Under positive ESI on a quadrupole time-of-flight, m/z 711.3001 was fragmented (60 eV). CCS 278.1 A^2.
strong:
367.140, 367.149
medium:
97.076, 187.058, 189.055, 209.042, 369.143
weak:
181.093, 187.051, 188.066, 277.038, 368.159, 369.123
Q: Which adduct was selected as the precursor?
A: [2M+Na]+
Q: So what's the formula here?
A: C19H24N2O2S
Q: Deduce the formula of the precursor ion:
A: C38H48N4NaO4S2+
Q: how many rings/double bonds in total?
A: 9
Q: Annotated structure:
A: Cc1ccc(C(NC(=O)CN2CCOC(C)C2)c2cccs2)cc1
